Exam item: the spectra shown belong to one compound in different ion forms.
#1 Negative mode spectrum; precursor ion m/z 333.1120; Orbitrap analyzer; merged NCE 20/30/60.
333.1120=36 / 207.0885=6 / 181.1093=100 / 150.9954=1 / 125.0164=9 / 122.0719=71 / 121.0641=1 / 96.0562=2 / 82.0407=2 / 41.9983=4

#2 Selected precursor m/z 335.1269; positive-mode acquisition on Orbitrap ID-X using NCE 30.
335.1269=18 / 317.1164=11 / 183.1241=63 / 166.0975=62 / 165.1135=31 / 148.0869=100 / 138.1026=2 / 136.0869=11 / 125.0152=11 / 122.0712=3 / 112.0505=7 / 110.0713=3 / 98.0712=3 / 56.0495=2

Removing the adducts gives 334.1193 from 333.1120 as [M-H]-; 334.1196 from 335.1269 as [M+H]+.
1. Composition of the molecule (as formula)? C16H19ClN4O2
2. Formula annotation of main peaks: from the [M-H]- precursor, 207.0885 C9H11N4O2-, 181.1093 C8H13N4O-, 125.0164 C7H6Cl-, 122.0719 C6H8N3-, 41.9983 CNO-
3. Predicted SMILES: [nH]1nc(C2CCC(CNC(=O)Cc3ccccc3Cl)O2)nc1C
